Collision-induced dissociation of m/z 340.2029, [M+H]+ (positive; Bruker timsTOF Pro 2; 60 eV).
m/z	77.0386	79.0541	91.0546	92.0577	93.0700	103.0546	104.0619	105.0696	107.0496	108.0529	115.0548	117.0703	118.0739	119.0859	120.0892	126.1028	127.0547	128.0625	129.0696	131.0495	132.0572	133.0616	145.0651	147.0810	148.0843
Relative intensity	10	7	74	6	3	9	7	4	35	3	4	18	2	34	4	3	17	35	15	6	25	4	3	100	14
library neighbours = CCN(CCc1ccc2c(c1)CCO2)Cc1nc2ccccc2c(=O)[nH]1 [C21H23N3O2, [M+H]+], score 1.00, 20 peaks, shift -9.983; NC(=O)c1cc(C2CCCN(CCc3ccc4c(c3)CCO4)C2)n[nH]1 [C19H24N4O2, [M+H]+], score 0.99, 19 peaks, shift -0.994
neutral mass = 339.1947
candidate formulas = C20H25N3O2 (+2.8 ppm), C15H23F2N7 (-7.9 ppm), C25H25N (-9.1 ppm), C14H30ClN3O4 (+9.3 ppm), C13H30N3O5P (+9.8 ppm); 29 CHNOPSFCl formulas within 10 ppm
formula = C20H25N3O2
name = 3-(5-cyclopropyl-1,2,4-oxadiazol-3-yl)-1-[2-(2,3-dihydro-1-benzofuran-5-yl)ethyl]piperidine
smiles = c1cc2c(cc1CCN1CCCC(c3noc(C4CC4)n3)C1)CCO2
